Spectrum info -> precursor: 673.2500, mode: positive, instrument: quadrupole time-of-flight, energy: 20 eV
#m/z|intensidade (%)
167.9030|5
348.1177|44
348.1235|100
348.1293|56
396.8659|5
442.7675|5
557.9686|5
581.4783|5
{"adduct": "[2M+Na]+", "formula": "C19H19NO4", "fragments": "348.1177 C19H19NNaO4+"}
